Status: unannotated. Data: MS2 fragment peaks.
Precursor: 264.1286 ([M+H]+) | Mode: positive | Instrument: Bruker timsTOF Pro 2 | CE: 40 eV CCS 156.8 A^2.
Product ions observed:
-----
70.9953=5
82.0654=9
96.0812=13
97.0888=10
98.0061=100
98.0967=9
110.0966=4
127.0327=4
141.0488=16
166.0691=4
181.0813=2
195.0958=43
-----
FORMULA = C12H17N5S
SMILES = c1ncn(CC2CCCCN2Cc2cscn2)n1
